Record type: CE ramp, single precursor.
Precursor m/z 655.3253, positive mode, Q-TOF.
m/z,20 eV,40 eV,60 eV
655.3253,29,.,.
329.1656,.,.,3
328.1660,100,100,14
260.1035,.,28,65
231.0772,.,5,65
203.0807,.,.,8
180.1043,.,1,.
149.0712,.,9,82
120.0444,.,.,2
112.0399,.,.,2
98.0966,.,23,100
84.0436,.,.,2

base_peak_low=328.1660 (C18H22N3O3+); base_peak_high=98.0966 (C6H12N+)
ADDUCT	[2M+H]+
FORMULA	C18H21N3O3
SMILES	O=C1NCc2ccc(NC(=O)C3CC(=O)N(C4CCCC4)C3)cc21
